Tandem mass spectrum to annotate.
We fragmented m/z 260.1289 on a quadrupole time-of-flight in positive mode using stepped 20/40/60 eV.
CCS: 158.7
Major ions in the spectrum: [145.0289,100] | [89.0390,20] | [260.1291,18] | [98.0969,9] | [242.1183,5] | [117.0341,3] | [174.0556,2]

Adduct [M+H]+ -> M = 260.1289 - 1.0073 = 259.1216 Da
There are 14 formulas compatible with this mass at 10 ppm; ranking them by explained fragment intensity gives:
C6H19FN5O3P +2.6 ppm, 100%
C15H17NO3 +3.0 ppm, 100%
C8H14FN7O2 +9.0 ppm, 94%
C7H19ClFN5O2 +1.9 ppm, 77%
Rather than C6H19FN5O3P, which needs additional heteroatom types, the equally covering C15H17NO3 is selected (+3.0 ppm, RDBE 8).
Fragment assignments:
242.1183 C15H16NO2+, loss of water (H2O)
145.0289 C9H5O2+, loss of C6H13NO
117.0341 C8H5O+, loss of C7H13NO2
98.0969 C6H12N+, loss of C9H6O3
89.0390 C7H5+, loss of C8H13NO3
On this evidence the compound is [1-(1-benzofuran-3-carbonyl)-2-methylpyrrolidin-2-yl]methanol (C15H17NO3), SMILES c1cccc2c(C(=O)N3CCCC3(C)CO)coc12.
